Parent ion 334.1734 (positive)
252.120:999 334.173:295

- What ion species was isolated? [M+H]+
- Formulas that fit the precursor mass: C20H25ClFN (+0.5 ppm), C18H21F2N3O (+2.6 ppm), C10H25F2N5O3S (+4.5 ppm), C11H24N7O3P (-5.1 ppm), C21H20FN3 (+6.0 ppm); 32 CHNOPSFCl formulas within 10 ppm
- Which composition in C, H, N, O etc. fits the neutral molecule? C18H21F2N3O
- Product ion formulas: 252.120 C14H16F2NO+
- Putative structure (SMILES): c1(F)ccc(F)c(CCC(=O)N2CCCC2Cn2ccnc2C)c1
- Instrument: Bruker timsTOF Pro 2
- Energy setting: 20 eV
- Collision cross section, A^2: 168.1
